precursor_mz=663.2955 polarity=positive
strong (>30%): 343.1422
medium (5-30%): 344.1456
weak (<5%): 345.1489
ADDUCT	[2M+Na]+
FORMULA	C20H20N2O2
RDBE	12
INSTRUMENT	Bruker timsTOF Pro 2
COLLISION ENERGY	20 eV
CCS	262.0
